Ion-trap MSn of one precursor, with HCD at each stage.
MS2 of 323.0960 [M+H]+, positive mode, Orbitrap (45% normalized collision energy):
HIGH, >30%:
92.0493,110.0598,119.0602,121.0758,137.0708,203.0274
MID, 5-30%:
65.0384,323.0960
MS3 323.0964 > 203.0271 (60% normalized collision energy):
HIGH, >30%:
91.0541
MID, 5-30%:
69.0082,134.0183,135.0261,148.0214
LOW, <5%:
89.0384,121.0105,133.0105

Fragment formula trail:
C17H15N4OS+ -(C7H8N2)-> C10H7N2OS+
{"formula": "C17H14N4OS", "smiles": "O=C(Nc1nc(-c2ccccc2)cs1)c1cc(C2CC2)ncn1"}
